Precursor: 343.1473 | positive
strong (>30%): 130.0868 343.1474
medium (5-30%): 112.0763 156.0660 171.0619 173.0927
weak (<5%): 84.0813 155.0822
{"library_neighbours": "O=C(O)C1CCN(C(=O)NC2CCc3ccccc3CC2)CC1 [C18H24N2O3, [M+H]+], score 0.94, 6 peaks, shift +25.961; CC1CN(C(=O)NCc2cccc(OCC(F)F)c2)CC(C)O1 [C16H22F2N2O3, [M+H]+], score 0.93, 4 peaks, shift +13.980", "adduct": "[M+H]+", "candidate_formulas": "C10H24FN6O2PS (-0.8 ppm), C16H20F2N2O4 (+2.7 ppm), C11H21ClF2N6O2 (+5.2 ppm), C10H21F2N6O3P (+5.7 ppm), C22H18N2O2 (+9.3 ppm); 66 CHNOPSFCl formulas within 10 ppm", "formula": "C16H20F2N2O4", "diagnostic_ions": "84.0813 = tetrahydropyridinium (piperidine type)", "smiles": "CC(NC(=O)N1CCC(C(=O)O)CC1)c1cccc(OC(F)F)c1", "instrument": "Bruker timsTOF Pro 2", "collision_energy": "20 eV", "ccs": "177.7"}
